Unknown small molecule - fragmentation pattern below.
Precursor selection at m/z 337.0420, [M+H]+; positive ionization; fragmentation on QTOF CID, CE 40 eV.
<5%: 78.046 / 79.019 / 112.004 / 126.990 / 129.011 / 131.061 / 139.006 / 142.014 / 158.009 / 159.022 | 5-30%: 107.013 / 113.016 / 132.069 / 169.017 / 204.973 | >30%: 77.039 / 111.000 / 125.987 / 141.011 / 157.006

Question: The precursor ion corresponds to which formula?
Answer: C15H14ClN2O3S+
Question: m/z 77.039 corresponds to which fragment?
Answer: C6H5+
Question: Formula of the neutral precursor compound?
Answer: C15H13ClN2O3S
Question: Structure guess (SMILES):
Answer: COc1cc(S(=O)(=O)n2c(C)nc3ccccc32)ccc1Cl
Question: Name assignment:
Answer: 1-(4-chloro-3-methoxybenzenesulfonyl)-2-methyl-1H-1,3-benzodiazole
